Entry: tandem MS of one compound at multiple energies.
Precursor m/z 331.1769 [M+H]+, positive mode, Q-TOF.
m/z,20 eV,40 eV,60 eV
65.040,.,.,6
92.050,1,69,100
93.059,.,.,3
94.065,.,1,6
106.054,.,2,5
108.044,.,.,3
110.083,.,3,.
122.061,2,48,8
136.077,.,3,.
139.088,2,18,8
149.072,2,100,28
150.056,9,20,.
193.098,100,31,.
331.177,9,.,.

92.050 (C6H6N+) becomes the base peak at high energy, while 193.098 (C10H13N2O2+) holds that role at low energy.
{"formula": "C17H22N4O3", "smiles": "COc1cc(C)cnc1C(=O)N1CCOCC1c1c(C)n[nH]c1C"}
